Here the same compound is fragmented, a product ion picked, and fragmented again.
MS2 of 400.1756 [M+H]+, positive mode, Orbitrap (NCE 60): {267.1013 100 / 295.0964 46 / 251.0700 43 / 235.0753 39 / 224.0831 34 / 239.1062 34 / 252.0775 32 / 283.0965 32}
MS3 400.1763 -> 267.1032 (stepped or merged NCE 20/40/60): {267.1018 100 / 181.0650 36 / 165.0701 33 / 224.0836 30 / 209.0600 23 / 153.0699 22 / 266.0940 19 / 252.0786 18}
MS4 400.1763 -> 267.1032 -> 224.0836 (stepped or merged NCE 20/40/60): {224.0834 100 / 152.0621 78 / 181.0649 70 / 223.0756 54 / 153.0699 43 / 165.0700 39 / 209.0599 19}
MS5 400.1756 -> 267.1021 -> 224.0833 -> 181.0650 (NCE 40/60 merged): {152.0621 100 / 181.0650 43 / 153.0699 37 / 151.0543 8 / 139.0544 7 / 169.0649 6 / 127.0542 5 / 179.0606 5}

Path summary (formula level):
C22H26NO6+ -(C5H11NO3)-> C17H15O3+ -(C2H3O)-> C15H12O2+ -(C2H3O)-> C13H9O+
Neutral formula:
C22H25NO6
Biosynthesis-based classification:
Alkaloids / Tyrosine alkaloids / Phenethylisoquinoline alkaloids
What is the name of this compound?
colchicine
Connectivity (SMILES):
COc1cc2c(c(OC)c1OC)-c1ccc(OC)c(=O)cc1C(NC(C)=O)CC2
